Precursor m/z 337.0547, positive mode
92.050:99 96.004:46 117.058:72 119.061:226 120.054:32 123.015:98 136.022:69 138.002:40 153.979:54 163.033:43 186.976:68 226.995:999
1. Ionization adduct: [M+H]+
2. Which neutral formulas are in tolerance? C10H6F2N10S (+2.5 ppm), C12H12N6O2S2 (+3.3 ppm), C11H8N6O7 (+5.9 ppm); 119 CHNOPSFCl formulas within 10 ppm
3. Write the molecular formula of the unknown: C12H12N6O2S2
4. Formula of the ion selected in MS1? C12H13N6O2S2+
5. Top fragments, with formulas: 226.995 C8H7N2O2S2+, 163.033 C8H7N2S+, 138.002 C6H4NOS+, 136.022 C7H6NS+, 123.015 C6H5NS+, 119.061 C7H7N2+, 117.058 C8H7N+, 96.004 C5H4S+
6. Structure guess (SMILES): C=CCn1nnnc1SCC1=Nc2ccccc2S(=O)(=O)N1
7. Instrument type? Bruker timsTOF Pro 2
8. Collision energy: 20/40/60 eV combined
9. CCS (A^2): 172.1
